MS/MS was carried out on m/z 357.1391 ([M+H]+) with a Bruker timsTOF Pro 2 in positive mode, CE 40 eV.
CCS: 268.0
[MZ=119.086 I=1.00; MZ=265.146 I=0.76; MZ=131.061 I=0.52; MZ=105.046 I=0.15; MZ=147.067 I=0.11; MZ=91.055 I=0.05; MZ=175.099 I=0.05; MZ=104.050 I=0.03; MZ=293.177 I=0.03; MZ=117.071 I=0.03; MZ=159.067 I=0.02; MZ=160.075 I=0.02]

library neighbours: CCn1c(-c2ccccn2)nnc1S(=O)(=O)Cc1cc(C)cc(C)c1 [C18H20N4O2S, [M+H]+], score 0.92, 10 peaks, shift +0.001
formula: C18H20N4O2S
fragments: 175.099 C9H11N4+, 147.067 C7H7N4+, 119.086 C9H11+, 91.055 C7H7+
smiles: C(C)n1c(-c2ccccn2)nnc1S(=O)(=O)Cc1ccc(C)c(C)c1
